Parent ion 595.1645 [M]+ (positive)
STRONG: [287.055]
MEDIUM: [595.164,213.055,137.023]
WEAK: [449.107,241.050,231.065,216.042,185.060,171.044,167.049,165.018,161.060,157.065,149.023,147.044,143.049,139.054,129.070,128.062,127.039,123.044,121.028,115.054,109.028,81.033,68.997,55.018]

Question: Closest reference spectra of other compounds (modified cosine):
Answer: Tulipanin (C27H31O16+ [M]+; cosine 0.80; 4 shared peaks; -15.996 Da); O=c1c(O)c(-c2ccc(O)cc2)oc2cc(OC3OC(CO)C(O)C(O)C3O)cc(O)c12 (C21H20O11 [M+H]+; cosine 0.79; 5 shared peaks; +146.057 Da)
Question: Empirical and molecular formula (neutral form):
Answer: C27H31O15+
Question: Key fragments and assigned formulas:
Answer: 287.055 C15H11O6+, 137.023 C7H5O3+, 121.028 C7H5O2+
Question: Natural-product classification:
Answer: Shikimates and Phenylpropanoids / Flavonoids
Question: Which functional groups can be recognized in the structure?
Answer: phenol; alcohol; glycoside; benzene ring
Question: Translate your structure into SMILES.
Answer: C1(O)C(Oc2cc3c(O)cc(O)cc3[o+]c2-c2ccc(O)c(O)c2)OC(COC2OC(C)C(O)C(O)C2O)C(O)C1O
Question: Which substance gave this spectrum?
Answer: Cyanidin 3-O-rutinoside
Question: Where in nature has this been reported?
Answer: Prunus avium, Rubus idaeus and others
Question: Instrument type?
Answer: Orbitrap ID-X, MSn scans merged into one pseudo-MS2
Question: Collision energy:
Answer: merged NCE 20/30/40/60
